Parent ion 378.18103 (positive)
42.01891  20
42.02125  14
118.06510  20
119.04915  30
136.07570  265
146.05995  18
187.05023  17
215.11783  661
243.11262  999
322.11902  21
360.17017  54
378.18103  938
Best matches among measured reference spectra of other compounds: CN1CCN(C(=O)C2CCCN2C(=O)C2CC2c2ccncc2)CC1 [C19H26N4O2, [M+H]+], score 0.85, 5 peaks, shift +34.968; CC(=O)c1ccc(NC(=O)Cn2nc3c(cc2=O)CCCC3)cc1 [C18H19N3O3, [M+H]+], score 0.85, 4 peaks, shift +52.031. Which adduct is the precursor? [M+H]+. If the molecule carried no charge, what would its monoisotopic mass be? 377.1739. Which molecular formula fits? C22H23N3O3. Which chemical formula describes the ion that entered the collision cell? C22H24N3O3+. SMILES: O=c1c2ccccc2c(CC(=O)NCC(=O)c2ccccc2)nn1CC(C)C. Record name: EiM08-38448. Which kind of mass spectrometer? Orbitrap ID-X. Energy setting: NCE 20%.
